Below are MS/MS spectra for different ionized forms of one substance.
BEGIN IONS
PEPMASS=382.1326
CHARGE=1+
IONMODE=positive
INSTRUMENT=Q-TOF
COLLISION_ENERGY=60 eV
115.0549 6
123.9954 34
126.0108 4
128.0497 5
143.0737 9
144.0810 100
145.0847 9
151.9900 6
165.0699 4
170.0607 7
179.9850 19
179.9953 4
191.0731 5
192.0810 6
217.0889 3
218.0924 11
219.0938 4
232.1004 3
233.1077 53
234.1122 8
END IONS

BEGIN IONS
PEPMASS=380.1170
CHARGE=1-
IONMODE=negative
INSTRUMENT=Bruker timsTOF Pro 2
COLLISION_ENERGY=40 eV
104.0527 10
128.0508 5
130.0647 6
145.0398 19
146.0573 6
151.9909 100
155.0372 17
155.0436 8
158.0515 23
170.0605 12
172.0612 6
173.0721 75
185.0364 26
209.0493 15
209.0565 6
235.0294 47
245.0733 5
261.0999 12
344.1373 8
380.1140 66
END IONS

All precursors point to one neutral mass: 381.1253 from 382.1326 as [M+H]+; 381.1243 from 380.1170 as [M-H]-.
Anyone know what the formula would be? C21H20ClN3O2
What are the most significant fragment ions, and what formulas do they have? from the [M+H]+ precursor, 233.1077 C16H13N2+; 179.9850 C8H3ClNO2+; 144.0810 C10H10N+; 143.0737 C10H9N+; 123.9954 C6H3ClN+
Propose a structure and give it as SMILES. Cn1cc(CC(=O)Nc2ccc(Cl)c(C(=O)NC3CC3)c2)c2ccccc21
